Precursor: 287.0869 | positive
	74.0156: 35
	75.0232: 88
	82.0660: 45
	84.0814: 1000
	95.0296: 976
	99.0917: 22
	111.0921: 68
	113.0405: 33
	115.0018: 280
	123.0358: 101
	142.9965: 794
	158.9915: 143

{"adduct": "[M+H]+", "formula": "C12H15FN2O3S", "smiles": "O=C1NCCCCC1NS(=O)(=O)c1ccc(F)cc1", "instrument": "Bruker timsTOF Pro 2", "collision_energy": "40 eV", "ccs": "161.3"}
